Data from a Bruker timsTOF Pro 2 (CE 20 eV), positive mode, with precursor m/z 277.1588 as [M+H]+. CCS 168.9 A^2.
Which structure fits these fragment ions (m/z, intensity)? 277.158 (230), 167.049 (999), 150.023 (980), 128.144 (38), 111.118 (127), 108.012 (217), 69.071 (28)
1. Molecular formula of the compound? C12H24N2O3S
2. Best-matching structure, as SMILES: CS(=O)(=O)NCCC(=O)NC1CCCCCCC1
